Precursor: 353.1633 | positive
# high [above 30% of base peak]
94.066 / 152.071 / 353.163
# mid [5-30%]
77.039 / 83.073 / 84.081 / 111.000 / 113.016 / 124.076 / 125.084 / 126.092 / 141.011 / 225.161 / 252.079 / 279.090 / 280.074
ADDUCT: [M+H]+
FORMULA: C18H25ClN2O3
FRAGMENTS: 152.071 C8H10NO2+; 141.011 C7H6ClO+; 111.000 C6H4Cl+; 94.066 C6H8N+; 84.081 C5H10N+
DIAGNOSTIC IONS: 84.081 = tetrahydropyridinium (piperidine type); 77.039 = phenyl
GROUPS: amide, benzene ring, piperidine, aryl chloride
SMILES: CC(C)CNC(=O)C1CCCN(C(=O)COc2ccc(Cl)cc2)C1
INSTRUMENT: Bruker timsTOF Pro 2
COLLISION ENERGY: 20/40/60 eV combined
CCS: 187.0
